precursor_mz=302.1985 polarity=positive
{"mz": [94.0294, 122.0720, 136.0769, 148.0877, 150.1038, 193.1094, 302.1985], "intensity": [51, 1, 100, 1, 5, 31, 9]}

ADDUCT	[M+H]+
FORMULA	C16H23N5O
RDBE	8
SMILES	Cc1nc(C2CCCCN2C(=O)c2cccn2C(C)C)n[nH]1
INSTRUMENT	Bruker timsTOF Pro 2
COLLISION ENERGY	20/40/60 eV combined
CCS	170.7
